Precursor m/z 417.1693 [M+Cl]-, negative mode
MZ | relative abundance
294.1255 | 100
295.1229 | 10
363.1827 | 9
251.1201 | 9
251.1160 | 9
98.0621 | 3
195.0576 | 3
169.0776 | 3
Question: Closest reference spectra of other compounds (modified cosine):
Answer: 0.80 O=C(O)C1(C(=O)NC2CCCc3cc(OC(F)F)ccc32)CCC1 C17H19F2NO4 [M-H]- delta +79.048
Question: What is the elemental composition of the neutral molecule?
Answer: C21H26N4O3
Question: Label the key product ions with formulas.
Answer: 363.1827 C21H23N4O2-; 294.1255 C17H16N3O2-; 98.0621 C5H8NO-
Question: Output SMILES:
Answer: C1CN(C(=O)Nc2ccnc(-c3ccccc3)c2)CC(O)(CC(=O)N(C)C)C1
Question: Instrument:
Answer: Bruker timsTOF Pro 2
Question: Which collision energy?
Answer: 40 eV
Question: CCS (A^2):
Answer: 203.4
